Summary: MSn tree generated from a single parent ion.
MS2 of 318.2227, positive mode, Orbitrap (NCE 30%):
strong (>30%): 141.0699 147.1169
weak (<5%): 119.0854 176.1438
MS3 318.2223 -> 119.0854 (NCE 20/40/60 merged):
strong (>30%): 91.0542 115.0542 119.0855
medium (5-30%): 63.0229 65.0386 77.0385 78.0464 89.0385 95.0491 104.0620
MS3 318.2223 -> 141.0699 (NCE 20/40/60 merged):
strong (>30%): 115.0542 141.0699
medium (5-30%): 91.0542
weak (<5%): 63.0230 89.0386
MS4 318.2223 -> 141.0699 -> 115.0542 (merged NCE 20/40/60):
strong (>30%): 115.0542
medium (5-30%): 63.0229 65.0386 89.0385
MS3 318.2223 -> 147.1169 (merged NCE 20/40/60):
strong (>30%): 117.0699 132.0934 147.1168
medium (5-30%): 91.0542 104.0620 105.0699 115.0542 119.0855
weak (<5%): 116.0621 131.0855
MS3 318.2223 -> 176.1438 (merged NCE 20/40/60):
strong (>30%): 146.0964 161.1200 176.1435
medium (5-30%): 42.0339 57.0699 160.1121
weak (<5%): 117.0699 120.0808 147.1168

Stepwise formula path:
C23H28N+ -(C14H17N)-> C9H11+
C23H28N+ -(C12H19N)-> C11H9+ -(C2H2)-> C9H7+
C23H28N+ -(C12H13N)-> C11H15+
C23H28N+ -(C11H10)-> C12H18N+
How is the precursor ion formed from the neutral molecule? [M+H]+
Chemical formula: C23H27N
Compound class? Benzenoids / Naphthalenes
Best-matching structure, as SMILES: CN(Cc1ccc(C(C)(C)C)cc1)Cc1cccc2ccccc12
Annotated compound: butenafine
